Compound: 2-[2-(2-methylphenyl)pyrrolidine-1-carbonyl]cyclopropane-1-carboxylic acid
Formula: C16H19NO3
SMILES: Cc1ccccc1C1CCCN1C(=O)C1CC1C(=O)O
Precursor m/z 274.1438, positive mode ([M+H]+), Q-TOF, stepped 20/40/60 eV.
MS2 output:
77.039=9 [C6H5+]; 91.055=19 [C7H7+]; 105.071=70 [C8H9+]; 113.024=11 [C5H5O3+]; 115.055=21 [C9H7+]; 117.070=25 [C9H9+]; 124.039=11 [C6H6NO2+]; 128.063=13 [C10H8+]; 129.070=24 [C10H9+]; 130.078=37 [C10H10+]; 145.102=100 [C11H13+]; 164.071=17 [C9H10NO2+]; 256.133=84 [C16H18NO2+]; 274.144=23 [C16H20NO3+]
Collision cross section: 161.4
